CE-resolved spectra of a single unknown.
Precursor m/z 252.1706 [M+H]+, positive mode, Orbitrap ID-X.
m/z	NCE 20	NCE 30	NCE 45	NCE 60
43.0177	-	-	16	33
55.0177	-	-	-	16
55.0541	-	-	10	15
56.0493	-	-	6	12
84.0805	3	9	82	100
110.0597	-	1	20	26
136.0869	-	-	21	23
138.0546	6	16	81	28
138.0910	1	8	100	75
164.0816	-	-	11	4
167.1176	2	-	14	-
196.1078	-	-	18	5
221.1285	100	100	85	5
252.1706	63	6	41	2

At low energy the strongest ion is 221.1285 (C12H17N2O2+), but at high energy 84.0805 (C5H10N+) outgrows it.
Q: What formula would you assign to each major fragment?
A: 221.1285 C12H17N2O2+, 196.1078 C9H14N3O2+, 167.1176 C9H15N2O+, 164.0816 C8H10N3O+, 138.0910 C8H12NO+, 138.0546 C7H8NO2+, 110.0597 C6H8NO+, 84.0805 C5H10N+
Q: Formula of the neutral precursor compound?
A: C13H21N3O2
Q: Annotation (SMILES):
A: c1(C)cc(CCC(=O)N2CCCC2CNC)no1
